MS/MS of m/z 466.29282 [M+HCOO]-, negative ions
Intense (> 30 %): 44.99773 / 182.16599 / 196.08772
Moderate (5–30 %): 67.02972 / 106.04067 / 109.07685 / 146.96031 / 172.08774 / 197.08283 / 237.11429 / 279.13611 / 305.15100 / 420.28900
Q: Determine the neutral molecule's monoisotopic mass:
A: 421.2954
Q: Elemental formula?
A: C24H35N7
Q: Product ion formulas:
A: 420.28900 C24H34N7-; 279.13611 C15H15N6-; 106.04067 C5H4N3-
Q: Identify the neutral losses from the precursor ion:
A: CH2O2 (formic acid from the adduct) to 420.28900
Q: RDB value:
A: 11
Q: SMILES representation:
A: C(CC(C)Nc1nc(C)cc(Nc2ccc3nc(C)cc(N)c3c2)n1)CN(CC)CC
Q: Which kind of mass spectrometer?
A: Orbitrap ID-X
Q: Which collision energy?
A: NCE 60
